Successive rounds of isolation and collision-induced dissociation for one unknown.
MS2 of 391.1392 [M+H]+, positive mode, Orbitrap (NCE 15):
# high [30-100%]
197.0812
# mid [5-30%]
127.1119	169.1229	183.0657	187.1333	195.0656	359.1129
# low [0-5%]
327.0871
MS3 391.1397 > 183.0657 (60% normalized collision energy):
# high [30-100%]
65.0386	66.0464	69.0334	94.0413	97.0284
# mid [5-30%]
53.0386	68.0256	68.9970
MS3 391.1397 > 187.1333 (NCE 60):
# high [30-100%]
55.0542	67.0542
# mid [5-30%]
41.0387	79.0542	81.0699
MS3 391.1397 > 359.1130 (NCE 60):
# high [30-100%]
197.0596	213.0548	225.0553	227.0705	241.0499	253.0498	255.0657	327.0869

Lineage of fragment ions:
C20H23O8+ -(C11H12O4)-> C9H11O4+
C20H23O8+ -(CH4O)-> C19H19O7+
What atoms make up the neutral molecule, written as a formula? C20H22O8. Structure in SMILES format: COC1=C(OC)C(=O)C(C2COc3c(cc(OC)c(OC)c3OC)C2)=CC1=O. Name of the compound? Abruquinone b. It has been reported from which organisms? Abrus precatorius.
